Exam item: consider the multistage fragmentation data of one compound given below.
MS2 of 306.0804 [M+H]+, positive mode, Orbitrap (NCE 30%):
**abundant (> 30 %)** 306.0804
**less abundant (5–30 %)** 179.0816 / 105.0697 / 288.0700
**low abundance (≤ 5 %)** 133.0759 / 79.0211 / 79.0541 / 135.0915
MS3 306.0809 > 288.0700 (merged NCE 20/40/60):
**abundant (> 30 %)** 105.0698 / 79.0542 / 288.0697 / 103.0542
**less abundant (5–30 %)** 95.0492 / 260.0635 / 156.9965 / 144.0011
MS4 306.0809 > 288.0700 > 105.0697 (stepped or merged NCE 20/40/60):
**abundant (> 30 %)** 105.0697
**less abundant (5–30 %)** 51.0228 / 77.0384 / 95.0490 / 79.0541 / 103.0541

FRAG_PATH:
C15H14ClFN3O+ -(H2O)-> C15H12ClFN3+
formula	C15H13ClFN3O
smiles	O=C(Nc1ccc(Cl)c(F)c1)c1cc2c(nn1)CCCC2
